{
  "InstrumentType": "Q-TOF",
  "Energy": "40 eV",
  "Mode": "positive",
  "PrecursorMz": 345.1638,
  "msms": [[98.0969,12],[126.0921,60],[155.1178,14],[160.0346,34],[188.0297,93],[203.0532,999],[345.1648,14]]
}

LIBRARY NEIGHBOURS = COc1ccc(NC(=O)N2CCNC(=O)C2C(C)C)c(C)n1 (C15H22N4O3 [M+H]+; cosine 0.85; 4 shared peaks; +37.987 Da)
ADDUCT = [M+H]+
FORMULA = C19H24N2O2S
NAME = N-{[5-(4-methoxyphenyl)thiophen-2-yl]methyl}-1-methylpiperidine-4-carboxamide
SMILES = COc1ccc(-c2ccc(CNC(=O)C3CCN(C)CC3)s2)cc1
